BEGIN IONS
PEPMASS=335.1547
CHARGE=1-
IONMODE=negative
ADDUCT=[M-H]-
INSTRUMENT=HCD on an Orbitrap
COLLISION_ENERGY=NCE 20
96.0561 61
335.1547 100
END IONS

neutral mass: 336.1620
precursor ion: C16H23N4O2S-
fragments: 96.0561 C4H6N3-
formula: C16H24N4O2S
rdbe: 7
groups: sulfonamide, benzene ring
name: N-[2-(3,5-dimethyl-1H-1,2,4-triazol-1-yl)propyl]-2,4,6-trimethylbenzenesulfonamide
smiles: Cc1cc(C)c(S(=O)(=O)NCC(C)n2nc(C)nc2C)c(C)c1
